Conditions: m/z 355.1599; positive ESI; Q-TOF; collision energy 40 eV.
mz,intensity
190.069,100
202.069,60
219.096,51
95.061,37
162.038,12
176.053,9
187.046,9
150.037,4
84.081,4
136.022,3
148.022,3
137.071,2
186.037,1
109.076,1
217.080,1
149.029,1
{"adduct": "[M+H]+", "neutral_mass": "354.1514", "precursor_ion": "C19H23N4OS+", "formula": "C19H22N4OS", "rdbe": "11", "smiles": "Cn1cc(CCC(=O)N2CCCC(c3nc4ccccc4s3)C2)cn1", "name": "1-[3-(1,3-benzothiazol-2-yl)piperidin-1-yl]-3-(1-methyl-1H-pyrazol-4-yl)propan-1-one"}
